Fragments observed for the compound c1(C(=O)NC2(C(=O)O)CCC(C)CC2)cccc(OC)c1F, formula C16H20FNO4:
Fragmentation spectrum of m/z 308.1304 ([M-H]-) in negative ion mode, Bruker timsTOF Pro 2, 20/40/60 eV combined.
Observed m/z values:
strong: [244.1345 308.1306]
medium: [105.0349 125.0409 172.0407 228.1028 229.1107]
weak: [75.0242 91.0187 92.0268 95.0303 107.0504 160.0401]
Ion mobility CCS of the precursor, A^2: 176.8
